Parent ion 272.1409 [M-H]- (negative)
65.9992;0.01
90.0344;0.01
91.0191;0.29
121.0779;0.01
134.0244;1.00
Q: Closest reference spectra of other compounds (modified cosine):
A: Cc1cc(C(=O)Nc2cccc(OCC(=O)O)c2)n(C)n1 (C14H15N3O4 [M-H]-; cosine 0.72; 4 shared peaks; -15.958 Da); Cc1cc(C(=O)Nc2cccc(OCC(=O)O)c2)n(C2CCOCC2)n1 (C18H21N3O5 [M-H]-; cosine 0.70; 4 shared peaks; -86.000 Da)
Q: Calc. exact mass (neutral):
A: 273.1477
Q: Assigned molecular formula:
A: C15H19N3O2
Q: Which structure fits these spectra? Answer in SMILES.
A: Cn1nc(C(C)(C)C)cc1C(=O)Nc1cccc(O)c1
Q: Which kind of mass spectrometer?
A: Bruker timsTOF Pro 2
Q: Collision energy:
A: 60 eV
Q: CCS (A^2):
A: 174.4
